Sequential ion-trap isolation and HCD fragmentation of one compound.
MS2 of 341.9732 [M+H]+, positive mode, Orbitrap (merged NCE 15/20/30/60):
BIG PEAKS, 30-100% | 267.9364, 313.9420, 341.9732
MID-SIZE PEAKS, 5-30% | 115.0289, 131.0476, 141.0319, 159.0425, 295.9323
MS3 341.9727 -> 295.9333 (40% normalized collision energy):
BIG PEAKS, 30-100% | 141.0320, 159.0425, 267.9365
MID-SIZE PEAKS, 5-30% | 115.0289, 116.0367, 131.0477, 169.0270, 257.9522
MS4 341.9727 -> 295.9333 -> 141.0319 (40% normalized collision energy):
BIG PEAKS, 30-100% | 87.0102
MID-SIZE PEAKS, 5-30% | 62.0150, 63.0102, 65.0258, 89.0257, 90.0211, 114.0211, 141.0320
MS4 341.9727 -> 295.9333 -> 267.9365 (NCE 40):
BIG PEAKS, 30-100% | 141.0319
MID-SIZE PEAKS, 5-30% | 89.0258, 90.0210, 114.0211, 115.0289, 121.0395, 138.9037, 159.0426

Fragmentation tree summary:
C11H9IN3O2+ -(C2H6O)-> C9H3IN3O+ -(CIO)-> C8H3N3+
C11H9IN3O2+ -(C2H6O)-> C9H3IN3O+ -(CO)-> C8H3IN3+
1. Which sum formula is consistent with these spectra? C11H8IN3O2
2. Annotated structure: CCOC(=O)c1nc2c(C#N)cccn2c1I
